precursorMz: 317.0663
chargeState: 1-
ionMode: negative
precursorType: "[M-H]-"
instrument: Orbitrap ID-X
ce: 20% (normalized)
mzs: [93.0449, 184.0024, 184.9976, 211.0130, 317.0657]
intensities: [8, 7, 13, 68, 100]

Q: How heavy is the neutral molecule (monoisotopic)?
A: 318.0751
Q: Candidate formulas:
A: C9H14N6O5S (-3.3 ppm), C10H20Cl2N2O5 (-4.2 ppm), C15H12F2N4S (-4.7 ppm); 42 CHNOPSFCl formulas within 5 ppm
Q: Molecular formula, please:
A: C15H12F2N4S
Q: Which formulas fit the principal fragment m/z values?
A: 211.0130 C9H5F2N2S-, 184.9976 C7H3F2N2S-, 93.0449 C5H5N2-
Q: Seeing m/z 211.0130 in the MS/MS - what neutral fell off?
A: C6H6N2
Q: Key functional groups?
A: benzene ring; pyridine; thiazole; aryl fluoride
Q: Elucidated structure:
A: Fc1cc(F)cc2sc(NC3CN(c4ccccn4)C3)nc12
